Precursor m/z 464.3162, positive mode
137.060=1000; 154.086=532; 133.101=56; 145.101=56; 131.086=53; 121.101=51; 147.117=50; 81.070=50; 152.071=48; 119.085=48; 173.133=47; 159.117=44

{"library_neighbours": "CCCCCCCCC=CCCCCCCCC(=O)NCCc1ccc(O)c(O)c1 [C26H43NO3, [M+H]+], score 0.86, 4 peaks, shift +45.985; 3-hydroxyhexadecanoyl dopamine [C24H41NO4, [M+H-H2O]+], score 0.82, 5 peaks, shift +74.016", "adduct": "[M+H]+", "neutral_mass": "463.3086", "candidate_formulas": "C30H41NO3 (+0.6 ppm), C24H42N5O2P (+2.8 ppm), C25H50ClNS2 (+3.5 ppm), C22H46ClN5OS (-4.8 ppm); 26 CHNOPSFCl formulas within 5 ppm", "formula": "C30H41NO3", "fragments": "154.086 C8H12NO2+, 137.060 C8H9O2+, 133.101 C10H13+", "rdbe": "11", "smiles": "CCC=CCC=CCC=CCC=CCC=CCC=CCCC(=O)NCCc1ccc(O)c(O)c1", "name": "dopamine-C22:6", "instrument": "Orbitrap ID-X", "collision_energy": "20% (normalized)"}
